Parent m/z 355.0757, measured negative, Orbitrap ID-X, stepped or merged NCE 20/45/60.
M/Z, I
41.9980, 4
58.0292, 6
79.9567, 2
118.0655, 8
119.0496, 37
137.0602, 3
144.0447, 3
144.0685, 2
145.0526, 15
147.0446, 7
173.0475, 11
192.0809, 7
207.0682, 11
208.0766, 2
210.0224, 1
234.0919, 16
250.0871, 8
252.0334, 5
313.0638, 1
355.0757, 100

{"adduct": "[M-H]-", "candidate_formulas": "C18H16N2O4S (-0.3 ppm), C17H18ClFO5 (+0.8 ppm), C10H21Cl2F3N4S (+3.8 ppm); 69 CHNOPSFCl formulas within 5 ppm", "formula": "C18H16N2O4S", "precursor_ion": "C18H15N2O4S-", "fragments": "234.0919 C16H12NO-; 192.0809 C14H10N-; 145.0526 C9H7NO-; 118.0655 C8H8N-; 58.0292 C2H4NO-; 41.9980 CNO-", "diagnostic_ions": "41.9980 = cyanate", "smiles": "CC(=O)NS(=O)(=O)c1ccc(-c2c(-c3ccccc3)noc2C)cc1"}
